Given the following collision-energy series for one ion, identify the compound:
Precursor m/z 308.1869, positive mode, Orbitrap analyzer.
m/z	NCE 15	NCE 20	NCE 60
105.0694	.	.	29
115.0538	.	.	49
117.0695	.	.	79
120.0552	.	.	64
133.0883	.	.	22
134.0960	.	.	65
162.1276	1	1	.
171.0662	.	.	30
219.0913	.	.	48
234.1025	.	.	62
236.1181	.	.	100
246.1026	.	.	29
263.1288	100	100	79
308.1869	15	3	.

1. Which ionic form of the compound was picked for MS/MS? [M+H]+
2. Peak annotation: 263.1288 C16H15N4+, 246.1026 C16H12N3+, 234.1025 C15H12N3+, 171.0662 C9H7N4+, 134.0960 C9H12N+, 133.0883 C9H11N+, 117.0695 C9H9+, 115.0538 C9H7+
3. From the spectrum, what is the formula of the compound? C18H21N5
4. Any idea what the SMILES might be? Cc1ccc(C(CNc2ncnc3ncccc23)N(C)C)cc1
